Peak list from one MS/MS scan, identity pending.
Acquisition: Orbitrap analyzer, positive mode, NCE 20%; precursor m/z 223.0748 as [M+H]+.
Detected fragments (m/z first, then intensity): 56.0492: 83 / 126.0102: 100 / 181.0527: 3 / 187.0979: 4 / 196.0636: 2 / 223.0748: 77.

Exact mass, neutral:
222.0672
m/z 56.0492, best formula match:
C3H6N+
Which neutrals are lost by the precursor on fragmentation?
ClH (hydrogen chloride) to 187.0979
Neutral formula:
C10H11ClN4
Unsaturation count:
7
Which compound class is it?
Halopyridines
Which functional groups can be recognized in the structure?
nitrile, pyridine, aryl chloride
Proposed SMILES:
CC(=NC#N)N(C)Cc1ccc(Cl)nc1
Name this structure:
Acetamiprid
